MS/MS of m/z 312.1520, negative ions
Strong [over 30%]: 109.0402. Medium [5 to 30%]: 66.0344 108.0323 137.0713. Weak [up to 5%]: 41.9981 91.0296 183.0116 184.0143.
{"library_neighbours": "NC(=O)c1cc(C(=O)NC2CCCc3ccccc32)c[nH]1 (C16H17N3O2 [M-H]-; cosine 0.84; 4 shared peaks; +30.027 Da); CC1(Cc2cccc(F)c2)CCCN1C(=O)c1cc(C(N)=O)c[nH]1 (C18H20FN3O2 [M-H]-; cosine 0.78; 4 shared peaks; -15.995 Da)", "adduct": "[M-H]-", "neutral_mass": "313.1602", "candidate_formulas": "C10H22ClF2N7 (-0.2 ppm), C15H21F2N3O2 (-2.9 ppm), C10H27N5O2S2 (-4.3 ppm); 13 CHNOPSFCl formulas within 5 ppm", "formula": "C15H21F2N3O2", "precursor_ion": "C15H20F2N3O2-", "fragments": "137.0713 C7H9N2O-, 109.0402 C5H5N2O-, 108.0323 C5H4N2O-, 91.0296 C5H3N2-, 66.0344 C4H4N-, 41.9981 CNO-", "diagnostic_ions": "41.9981 = cyanate", "smiles": "CCOc1cccc(NC(=O)NC2(C)CCC(F)(F)CC2)n1", "instrument": "Orbitrap ID-X", "collision_energy": "NCE 60%"}
